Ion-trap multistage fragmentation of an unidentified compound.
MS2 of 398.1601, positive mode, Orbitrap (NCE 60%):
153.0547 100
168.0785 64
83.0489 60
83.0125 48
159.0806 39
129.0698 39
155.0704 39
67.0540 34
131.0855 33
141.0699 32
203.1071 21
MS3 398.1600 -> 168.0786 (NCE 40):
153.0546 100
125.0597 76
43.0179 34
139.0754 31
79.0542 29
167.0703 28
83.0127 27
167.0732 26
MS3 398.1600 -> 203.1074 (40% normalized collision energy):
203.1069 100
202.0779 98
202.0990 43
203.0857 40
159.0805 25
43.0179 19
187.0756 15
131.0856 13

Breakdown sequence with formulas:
C22H24NO6+ -(C13H12NO3)-> C9H12O3+
C22H24NO6+ -(C9H9NO4)-> C13H15O2+
Adduct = [M+H]+
Formula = C22H23NO6
Class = Nitrobenzenes
Np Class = Polyketides > Cyclic polyketides
Name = Aureothin
Smiles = COc1oc(C2CC(=CC(C)=Cc3ccc([N+](=O)[O-])cc3)CO2)c(C)c(=O)c1C
